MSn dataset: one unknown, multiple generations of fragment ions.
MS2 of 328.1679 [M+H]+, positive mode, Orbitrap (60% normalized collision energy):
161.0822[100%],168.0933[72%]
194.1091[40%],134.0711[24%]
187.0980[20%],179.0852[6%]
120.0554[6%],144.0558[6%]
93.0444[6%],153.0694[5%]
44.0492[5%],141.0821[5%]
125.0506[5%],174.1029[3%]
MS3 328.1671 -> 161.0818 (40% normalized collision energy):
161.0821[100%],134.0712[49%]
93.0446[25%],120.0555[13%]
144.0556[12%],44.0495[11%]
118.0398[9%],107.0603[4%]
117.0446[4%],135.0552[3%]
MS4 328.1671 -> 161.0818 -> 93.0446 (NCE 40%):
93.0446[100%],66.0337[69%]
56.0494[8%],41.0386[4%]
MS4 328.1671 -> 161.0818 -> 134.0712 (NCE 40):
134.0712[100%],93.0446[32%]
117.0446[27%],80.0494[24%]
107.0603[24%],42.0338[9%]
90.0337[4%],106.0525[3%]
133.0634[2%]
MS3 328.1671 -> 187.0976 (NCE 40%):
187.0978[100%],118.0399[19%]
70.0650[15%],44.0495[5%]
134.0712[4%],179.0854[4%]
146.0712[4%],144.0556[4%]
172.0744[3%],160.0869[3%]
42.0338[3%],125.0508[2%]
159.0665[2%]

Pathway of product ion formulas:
C16H19FN7+ -(C8H10FN3)-> C8H9N4+ -(C3H4N2)-> C5H5N2+
C16H19FN7+ -(C8H10FN3)-> C8H9N4+ -(CHN)-> C7H8N3+
C16H19FN7+ -(C6H8FN3)-> C10H11N4+
Q: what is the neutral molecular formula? C16H18FN7. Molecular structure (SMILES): CCc1ncnc(N2CCN(c3ncnc4cc[nH]c34)CC2)c1F.
